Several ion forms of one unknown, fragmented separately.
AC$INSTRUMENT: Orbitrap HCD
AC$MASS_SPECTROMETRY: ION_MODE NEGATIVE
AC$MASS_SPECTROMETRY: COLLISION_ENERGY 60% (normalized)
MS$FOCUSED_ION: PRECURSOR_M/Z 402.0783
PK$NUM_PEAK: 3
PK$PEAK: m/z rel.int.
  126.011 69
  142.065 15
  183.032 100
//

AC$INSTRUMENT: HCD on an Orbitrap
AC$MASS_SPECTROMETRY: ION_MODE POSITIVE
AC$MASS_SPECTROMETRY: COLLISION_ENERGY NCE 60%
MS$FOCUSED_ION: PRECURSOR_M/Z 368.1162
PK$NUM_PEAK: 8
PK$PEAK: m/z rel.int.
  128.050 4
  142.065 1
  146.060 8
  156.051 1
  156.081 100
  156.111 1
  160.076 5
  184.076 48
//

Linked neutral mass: 367.1089 from 402.0783 as [M+Cl]-, 367.1089 from 368.1162 as [M+H]+
- State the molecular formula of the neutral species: C20H18ClN3O2
- Top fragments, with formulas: from the [M+Cl]- precursor, 183.032 C8H8ClN2O-; 126.011 C6H5ClN-
- What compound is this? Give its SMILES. O=C(CCc1ccc2ccccc2n1)NCC(=O)Nc1ccc(Cl)cc1
